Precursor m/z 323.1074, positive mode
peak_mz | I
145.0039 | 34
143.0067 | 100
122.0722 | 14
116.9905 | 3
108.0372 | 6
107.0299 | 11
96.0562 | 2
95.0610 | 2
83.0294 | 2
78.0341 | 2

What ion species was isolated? [M+H]+
Elemental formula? C15H16ClFN4O
Peak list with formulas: 143.0067 C7H5ClF+; 108.0372 C7H5F+; 107.0299 C7H4F+
Translate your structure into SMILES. CN(Cc1cc(Cl)ccc1F)C(=O)C1CCc2nncn2C1
Which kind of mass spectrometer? Bruker timsTOF Pro 2
Collision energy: 60 eV
CCS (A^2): 170.1
